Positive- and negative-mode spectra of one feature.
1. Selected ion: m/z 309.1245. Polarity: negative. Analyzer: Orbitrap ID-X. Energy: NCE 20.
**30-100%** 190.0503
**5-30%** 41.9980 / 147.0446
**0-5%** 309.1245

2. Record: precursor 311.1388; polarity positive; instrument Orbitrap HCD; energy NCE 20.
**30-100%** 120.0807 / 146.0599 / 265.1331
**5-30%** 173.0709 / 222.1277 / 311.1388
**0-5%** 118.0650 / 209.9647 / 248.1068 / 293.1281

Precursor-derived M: 310.1318 from 309.1245 as [M-H]-, 310.1315 from 311.1388 as [M+H]+.
Elemental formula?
C18H18N2O3
Which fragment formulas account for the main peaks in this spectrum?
from the [M-H]- precursor, 190.0503 C10H8NO3-; 147.0446 C9H7O2-; 41.9980 CNO-
Translate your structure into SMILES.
O=C(O)C(Cc1ccccc1)NC(=O)N1CCc2ccccc21
